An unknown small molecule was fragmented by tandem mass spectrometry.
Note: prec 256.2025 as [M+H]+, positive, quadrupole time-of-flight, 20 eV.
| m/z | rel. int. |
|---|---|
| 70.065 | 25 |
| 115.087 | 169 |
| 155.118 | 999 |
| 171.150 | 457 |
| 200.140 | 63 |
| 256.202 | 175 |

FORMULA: C13H25N3O2
SMILES: CCN(CC(=O)NC1CC1)CC(=O)NC(C)(C)C
